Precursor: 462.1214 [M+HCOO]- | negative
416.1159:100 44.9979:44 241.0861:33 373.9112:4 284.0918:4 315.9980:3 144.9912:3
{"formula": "C21H23NO6S", "precursor_ion": "C22H24NO8S-", "rdbe": "11", "smiles": "o1c(=O)c(CC(=O)NC2(C)CCS(=O)(=O)C2)c(C)c2c1cc(C)c1c(C)coc12", "instrument": "Orbitrap ID-X", "collision_energy": "15% (normalized)"}
